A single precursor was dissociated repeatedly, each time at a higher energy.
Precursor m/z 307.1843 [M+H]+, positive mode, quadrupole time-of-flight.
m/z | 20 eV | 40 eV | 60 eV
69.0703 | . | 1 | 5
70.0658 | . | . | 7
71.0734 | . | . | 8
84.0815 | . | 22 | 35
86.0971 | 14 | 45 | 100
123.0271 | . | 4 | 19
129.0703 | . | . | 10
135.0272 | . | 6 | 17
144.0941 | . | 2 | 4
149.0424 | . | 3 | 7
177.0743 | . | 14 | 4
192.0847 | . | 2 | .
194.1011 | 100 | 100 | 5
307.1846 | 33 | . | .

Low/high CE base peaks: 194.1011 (C11H16NS+) / 86.0971 (C5H12N+).
1. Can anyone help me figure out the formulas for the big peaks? 194.1011 C11H16NS+; 177.0743 C11H13S+; 135.0272 C8H7S+; 123.0271 C7H7S+; 86.0971 C5H12N+; 84.0815 C5H10N+
2. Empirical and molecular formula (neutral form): C17H26N2OS
3. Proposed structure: CC(C)(C)C(N)C(=O)N1CCC(CSc2ccccc2)C1
4. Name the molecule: (2S)-2-amino-3,3-dimethyl-1-{3-[(phenylsulfanyl)methyl]pyrrolidin-1-yl}butan-1-one
